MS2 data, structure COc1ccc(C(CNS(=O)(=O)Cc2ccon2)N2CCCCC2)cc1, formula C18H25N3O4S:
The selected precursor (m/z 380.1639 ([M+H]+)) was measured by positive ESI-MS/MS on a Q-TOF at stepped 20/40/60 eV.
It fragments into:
strong (>30%): 231.1138 149.0843 134.0609
medium (5-30%): 380.1647 214.0873 86.0971
weak (<5%): 186.0918 121.0656
